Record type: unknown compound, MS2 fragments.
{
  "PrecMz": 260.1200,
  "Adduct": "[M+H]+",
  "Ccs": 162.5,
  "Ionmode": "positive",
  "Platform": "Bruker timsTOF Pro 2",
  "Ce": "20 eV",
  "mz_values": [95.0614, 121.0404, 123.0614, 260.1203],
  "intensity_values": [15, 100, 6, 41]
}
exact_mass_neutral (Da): 259.1121. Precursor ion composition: C14H15FN3O+. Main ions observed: 123.0614 C8H8F+; 121.0404 C6H5N2O+. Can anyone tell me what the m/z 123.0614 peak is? C8H8F+. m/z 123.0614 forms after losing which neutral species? C6H7N3O. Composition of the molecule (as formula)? C14H14FN3O. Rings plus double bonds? 9. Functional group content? urea; benzene ring; pyridine; aryl fluoride. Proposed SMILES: CC(NC(=O)Nc1cccnc1)c1cccc(F)c1.
